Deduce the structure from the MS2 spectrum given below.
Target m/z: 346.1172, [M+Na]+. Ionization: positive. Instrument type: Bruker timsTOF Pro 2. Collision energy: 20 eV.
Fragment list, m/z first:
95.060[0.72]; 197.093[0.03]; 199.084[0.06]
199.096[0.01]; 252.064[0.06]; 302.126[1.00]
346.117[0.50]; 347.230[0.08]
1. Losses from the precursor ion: CO2 (carbon dioxide) to 302.126
2. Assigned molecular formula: C18H17N3O3
3. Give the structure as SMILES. n1(C)cc(COC(=O)c2nc(-c3ccccc3)oc2C2CC2)cn1
